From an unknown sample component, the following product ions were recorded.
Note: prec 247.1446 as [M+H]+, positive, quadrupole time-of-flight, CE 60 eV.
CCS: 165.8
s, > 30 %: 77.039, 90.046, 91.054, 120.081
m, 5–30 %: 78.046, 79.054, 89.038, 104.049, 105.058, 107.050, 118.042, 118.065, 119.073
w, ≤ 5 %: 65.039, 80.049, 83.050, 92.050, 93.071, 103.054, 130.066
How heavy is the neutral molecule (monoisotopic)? 246.1368. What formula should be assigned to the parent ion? C14H19N2O2+. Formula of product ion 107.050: C7H7O+. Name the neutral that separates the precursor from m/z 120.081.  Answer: C6H9NO2. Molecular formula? C14H18N2O2. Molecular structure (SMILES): CNC(=O)c1ccc(CNC(=O)C2CC2C)cc1. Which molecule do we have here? N-methyl-4-{[(2-methylcyclopropyl)formamido]methyl}benzamide.
